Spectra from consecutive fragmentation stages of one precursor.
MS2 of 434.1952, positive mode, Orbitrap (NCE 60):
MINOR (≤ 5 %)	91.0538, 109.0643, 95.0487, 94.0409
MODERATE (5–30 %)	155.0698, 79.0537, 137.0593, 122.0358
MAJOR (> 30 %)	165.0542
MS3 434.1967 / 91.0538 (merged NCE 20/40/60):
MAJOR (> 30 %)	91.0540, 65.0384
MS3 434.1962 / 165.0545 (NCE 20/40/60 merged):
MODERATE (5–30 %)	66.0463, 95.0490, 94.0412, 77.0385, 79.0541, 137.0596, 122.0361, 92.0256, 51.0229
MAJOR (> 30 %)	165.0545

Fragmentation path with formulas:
C26H28NO5+, minus C19H21NO5 gives C7H7+
C26H28NO5+, minus C17H19NO2 gives C9H9O3+
Which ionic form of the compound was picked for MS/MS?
[M+H]+
What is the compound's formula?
C26H27NO5
Structural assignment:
COc1ccc(C(=O)N2CCc3cc(OC)c(OC)cc3C2c2ccccc2)cc1OC
